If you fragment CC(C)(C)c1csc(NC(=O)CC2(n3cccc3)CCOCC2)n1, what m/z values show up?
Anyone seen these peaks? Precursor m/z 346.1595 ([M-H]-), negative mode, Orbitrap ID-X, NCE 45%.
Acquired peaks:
Mass:
66.0343, 93.0339, 123.0444, 155.0639, 249.1056, 279.1161, 346.1584
Abundance:
100, 7, 7, 52, 9, 18, 15
annotation:
C4H4N-, -, -, -, C13H17N2OS-, C14H19N2O2S-, C18H24N3O2S-
